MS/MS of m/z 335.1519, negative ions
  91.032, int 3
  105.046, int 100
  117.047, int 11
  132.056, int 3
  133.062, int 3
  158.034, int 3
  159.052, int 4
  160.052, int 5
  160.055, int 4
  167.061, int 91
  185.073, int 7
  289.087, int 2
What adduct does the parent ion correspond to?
[M-H]-
Formulas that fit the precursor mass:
C19H20N4O2 (+1.6 ppm), C11H21F5N4O2 (+2.1 ppm), C12H25FN6S2 (+7.6 ppm), C14H18F2N8 (-9.1 ppm); 44 CHNOPSFCl formulas within 10 ppm
What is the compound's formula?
C19H20N4O2
Assign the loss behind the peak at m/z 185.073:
C8H10N2O
Propose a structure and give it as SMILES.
COC1CC(c2ncc[nH]2)N(C(=O)c2ccc3nccc(C)c3c2)C1
Instrument:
Bruker timsTOF Pro 2
CE:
40 eV
Collision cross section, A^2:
179.8
